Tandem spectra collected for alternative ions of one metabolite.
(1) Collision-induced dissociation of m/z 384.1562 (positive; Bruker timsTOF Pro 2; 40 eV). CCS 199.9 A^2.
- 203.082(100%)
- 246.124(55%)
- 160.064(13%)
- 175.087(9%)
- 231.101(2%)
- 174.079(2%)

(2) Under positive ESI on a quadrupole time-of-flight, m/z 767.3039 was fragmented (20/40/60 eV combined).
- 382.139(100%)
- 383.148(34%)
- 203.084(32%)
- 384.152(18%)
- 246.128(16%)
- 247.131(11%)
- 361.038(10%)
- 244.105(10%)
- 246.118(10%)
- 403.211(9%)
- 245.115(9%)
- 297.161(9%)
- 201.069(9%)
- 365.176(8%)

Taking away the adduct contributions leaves 383.1489 from 384.1562 as [M+H]+, 383.1483 from 767.3039 as [2M+H]+.
Q: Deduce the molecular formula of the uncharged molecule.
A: C20H21N3O5
Q: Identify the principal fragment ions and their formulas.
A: from the [2M+H]+ precursor, 382.139 C20H20N3O5+, 297.161 C18H21N2O2+
Q: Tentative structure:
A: CC1C(=O)Nc2cc(C(=O)NCCOc3ccc4c(c3)OCO4)ccc2N1C
